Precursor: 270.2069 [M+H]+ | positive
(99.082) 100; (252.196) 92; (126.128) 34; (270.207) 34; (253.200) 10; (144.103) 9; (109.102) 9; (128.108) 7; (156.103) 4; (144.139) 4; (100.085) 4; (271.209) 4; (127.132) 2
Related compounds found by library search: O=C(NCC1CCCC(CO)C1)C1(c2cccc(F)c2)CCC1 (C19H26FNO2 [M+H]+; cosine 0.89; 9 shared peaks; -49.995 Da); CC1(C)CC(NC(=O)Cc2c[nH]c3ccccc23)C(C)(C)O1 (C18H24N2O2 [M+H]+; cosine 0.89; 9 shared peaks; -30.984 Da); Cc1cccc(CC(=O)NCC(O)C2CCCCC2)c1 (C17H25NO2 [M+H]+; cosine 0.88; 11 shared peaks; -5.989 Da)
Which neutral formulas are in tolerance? C15H27NO3 (+2.0 ppm), C13H24FN5 (-7.2 ppm), C8H24FN7O2 (+7.7 ppm)
Molecular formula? C15H27NO3
Substructures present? amide, alcohol
Enter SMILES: CC1CC(C)C(C(=O)NCC(O)C2CCCCC2)O1
Instrument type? Bruker timsTOF Pro 2
Energy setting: stepped 20/40/60 eV
Collision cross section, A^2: 165.9
